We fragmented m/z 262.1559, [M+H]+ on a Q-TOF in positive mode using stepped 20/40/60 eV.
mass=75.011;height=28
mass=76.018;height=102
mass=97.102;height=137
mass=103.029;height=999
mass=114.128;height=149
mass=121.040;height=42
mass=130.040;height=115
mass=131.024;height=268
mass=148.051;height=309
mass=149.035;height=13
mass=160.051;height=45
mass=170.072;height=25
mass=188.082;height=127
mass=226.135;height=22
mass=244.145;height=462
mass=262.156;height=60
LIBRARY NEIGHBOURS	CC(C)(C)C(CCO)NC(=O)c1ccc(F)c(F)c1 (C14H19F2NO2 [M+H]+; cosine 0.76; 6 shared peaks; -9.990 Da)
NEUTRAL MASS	261.1477
FORMULA	C14H19N3O2
FRAGMENTS	244.145 C14H18N3O+, 148.051 C7H6N3O+, 103.029 C6H3N2+
NEUTRAL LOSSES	H2O (water) to 244.145
RDBE	7
SMILES	CC(C)(C)CC(CO)NC(=O)c1ccc(C#N)cn1
